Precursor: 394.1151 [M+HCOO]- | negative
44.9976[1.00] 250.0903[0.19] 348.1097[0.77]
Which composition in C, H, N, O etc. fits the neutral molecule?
C18H23NO2S2
Annotated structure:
CC(O)(CNC(=O)C1(c2cccs2)CCCC1)Cc1ccsc1
Substance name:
N-{2-hydroxy-2-[(thiophen-3-yl)methyl]propyl}-1-(thiophen-2-yl)cyclopentane-1-carboxamide
Which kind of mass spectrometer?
Orbitrap ID-X
Energy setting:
NCE 20
